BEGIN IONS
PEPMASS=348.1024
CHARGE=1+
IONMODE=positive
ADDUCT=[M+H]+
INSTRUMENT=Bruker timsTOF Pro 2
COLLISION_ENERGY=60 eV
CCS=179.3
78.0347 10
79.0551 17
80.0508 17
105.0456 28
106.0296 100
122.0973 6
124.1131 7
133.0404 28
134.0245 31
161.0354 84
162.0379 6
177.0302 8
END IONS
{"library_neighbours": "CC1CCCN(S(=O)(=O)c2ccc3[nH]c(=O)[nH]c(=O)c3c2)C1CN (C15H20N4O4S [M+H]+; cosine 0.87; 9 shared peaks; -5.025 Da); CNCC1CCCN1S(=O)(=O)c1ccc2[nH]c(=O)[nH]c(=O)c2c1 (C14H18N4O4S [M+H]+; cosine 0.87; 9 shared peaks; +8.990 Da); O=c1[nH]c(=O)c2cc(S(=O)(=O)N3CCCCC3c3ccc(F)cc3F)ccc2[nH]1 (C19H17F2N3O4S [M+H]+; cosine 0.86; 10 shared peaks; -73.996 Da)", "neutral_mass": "347.0940", "formula": "C16H17N3O4S", "fragments": "161.0354 C8H5N2O2+; 133.0404 C7H5N2O+; 124.1131 C8H14N+; 122.0973 C8H12N+; 79.0551 C6H7+", "rdbe": "10", "smiles": "O=c1[nH]c(=O)c2cc(S(=O)(=O)N3CC4C5CCC(C5)C43)ccc2[nH]1", "name": "6-{3-azatricyclo[4.2.1.0,2,5]nonane-3-sulfonyl}-1,2,3,4-tetrahydroquinazoline-2,4-dione"}
